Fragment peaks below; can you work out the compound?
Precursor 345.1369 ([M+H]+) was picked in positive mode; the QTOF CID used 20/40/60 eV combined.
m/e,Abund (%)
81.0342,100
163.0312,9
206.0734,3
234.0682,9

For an [M+H]+ ion, the uncharged species has mass 345.1369 - 1.0073 = 344.1296 Da.
Formula: C17H17FN4O3, +3.4 ppm, RDBE 11 (one of 71 candidates at 10 ppm).
Main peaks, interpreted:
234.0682 C11H9FN3O2+, loss of C6H9NO
163.0312 C8H4FN2O+, loss of C9H14N2O2
Substructures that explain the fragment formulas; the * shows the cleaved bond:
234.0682 *C(=O)NC(C)c1nc(-c2ccc(F)cc2)no1
163.0312 *c1nc(-c2ccc(F)cc2)no1
ID: CC(NC(=O)N(C)Cc1ccco1)c1nc(-c2ccc(F)cc2)no1  FORMULA: C17H17FN4O3
